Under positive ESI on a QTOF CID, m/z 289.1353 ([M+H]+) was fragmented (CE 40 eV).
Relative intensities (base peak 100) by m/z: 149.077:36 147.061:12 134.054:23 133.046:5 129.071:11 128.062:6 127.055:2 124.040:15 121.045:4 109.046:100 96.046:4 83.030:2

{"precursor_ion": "C16H18FN2O2+", "diagnostic_ions": "109.046 = fluorobenzyl", "formula": "C16H17FN2O2", "rdbe": "9", "smiles": "CCc1nc(C(=O)NC2CC(c3ccccc3F)C2)co1"}
